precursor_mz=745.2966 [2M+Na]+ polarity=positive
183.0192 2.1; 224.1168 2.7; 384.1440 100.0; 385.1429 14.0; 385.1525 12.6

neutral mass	361.1539
formula	C20H19N5O2
smiles	Cc1ncn(Cc2cccc(NC(=O)c3cc(-c4ccco4)[nH]n3)c2)c1C
instrument	Bruker timsTOF Pro 2
collision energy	20/40/60 eV combined
ccs	283.7
